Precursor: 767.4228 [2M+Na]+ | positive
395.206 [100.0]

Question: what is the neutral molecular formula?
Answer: C20H28N4O3
Question: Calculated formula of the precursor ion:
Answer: C40H56N8NaO6+
Question: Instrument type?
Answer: Bruker timsTOF Pro 2
Question: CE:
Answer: 20 eV
Question: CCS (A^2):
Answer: 275.7
